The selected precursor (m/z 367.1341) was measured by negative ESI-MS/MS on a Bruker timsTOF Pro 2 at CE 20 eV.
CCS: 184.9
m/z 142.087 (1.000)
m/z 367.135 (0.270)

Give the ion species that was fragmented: [M-H]-. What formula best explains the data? C17H24N2O5S. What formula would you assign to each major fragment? 142.087 C7H12NO2-. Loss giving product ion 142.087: C10H11NO3S. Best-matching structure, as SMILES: CS(=O)(=O)CC(NC(=O)N1CCCC(CC(=O)O)C1)c1ccccc1.
